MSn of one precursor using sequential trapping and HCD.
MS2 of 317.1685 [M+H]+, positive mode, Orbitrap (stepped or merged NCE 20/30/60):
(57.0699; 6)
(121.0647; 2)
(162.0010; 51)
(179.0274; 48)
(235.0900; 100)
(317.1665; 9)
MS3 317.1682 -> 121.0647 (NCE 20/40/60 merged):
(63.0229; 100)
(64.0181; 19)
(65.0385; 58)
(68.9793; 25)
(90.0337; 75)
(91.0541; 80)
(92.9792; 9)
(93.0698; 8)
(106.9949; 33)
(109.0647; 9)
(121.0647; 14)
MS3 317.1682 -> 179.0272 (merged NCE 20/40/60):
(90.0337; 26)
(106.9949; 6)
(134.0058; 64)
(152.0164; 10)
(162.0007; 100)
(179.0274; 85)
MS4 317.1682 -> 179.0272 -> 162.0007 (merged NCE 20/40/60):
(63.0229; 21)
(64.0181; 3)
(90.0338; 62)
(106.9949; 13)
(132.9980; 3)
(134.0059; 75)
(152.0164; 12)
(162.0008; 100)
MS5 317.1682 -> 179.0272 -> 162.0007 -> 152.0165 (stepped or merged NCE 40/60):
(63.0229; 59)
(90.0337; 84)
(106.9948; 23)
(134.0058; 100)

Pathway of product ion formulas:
C18H25N2OS+ -(C10H18)-> C8H7N2OS+ -(H3N)-> C8H4NOS+
Question: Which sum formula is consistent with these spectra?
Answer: C18H24N2OS
Question: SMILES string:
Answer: C(CCC)Sc1nc2ccccc2c(=O)n1C1CCCCC1
